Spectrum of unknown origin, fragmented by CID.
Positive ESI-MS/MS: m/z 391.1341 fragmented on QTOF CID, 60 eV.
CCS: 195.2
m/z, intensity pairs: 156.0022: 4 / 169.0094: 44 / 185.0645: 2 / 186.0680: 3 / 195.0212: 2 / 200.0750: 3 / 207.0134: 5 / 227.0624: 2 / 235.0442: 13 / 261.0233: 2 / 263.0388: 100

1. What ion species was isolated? [M+H]+
2. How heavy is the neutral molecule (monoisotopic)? 390.1259
3. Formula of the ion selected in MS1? C19H21ClFN4O2+
4. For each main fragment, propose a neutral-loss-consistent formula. 263.0388 C13H9ClFN2O+, 235.0442 C12H9ClFN2+, 207.0134 C10H5ClFN2+
5. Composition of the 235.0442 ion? C12H9ClFN2+
6. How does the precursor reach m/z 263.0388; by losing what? C6H12N2O
7. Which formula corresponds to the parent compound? C19H20ClFN4O2
8. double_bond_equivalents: 11
9. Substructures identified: amide; benzene ring; pyrrolidine; pyrazole; aryl fluoride; aryl chloride
10. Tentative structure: CNC(=O)C1CCCN1C(=O)c1nn(-c2ccc(Cl)cc2F)c2c1CCC2
